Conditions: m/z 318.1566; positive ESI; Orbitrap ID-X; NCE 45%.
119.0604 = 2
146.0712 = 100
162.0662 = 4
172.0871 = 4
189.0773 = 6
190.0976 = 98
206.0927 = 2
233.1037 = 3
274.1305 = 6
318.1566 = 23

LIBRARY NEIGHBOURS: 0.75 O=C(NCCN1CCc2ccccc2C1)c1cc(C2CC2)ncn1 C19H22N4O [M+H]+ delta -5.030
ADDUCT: [M+H]+
CANDIDATE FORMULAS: C14H27Cl2F2N (+1.5 ppm), C15H19N5O3 (+1.7 ppm), C12H20FN5O4 (-1.9 ppm); 16 CHNOPSFCl formulas within 5 ppm
FORMULA: C15H19N5O3
SMILES: CC(C)NC(=O)c1nc(-c2ccnc(N3CCOCC3)c2)no1
NAME: 3-[2-(MORPHOLIN-4-YL)PYRIDIN-4-YL]-N-(PROPAN-2-YL)-1,2,4-OXADIAZOLE-5-CARBOXAMIDE
